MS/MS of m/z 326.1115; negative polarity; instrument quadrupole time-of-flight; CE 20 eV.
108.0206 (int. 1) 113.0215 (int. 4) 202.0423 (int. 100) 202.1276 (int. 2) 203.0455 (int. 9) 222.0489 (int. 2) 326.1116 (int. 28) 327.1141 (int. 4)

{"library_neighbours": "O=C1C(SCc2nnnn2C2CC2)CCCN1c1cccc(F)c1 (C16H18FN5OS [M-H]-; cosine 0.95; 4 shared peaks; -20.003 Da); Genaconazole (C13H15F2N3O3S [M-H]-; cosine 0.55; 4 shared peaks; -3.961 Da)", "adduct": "[M-H]-", "formula": "C18H15F2N3O", "fragments": "202.0423 C10H5FN3O-; 113.0215 C6H3F2-", "smiles": "O=C(Nc1ccnn1CCc1ccccc1)c1ccc(F)cc1F"}
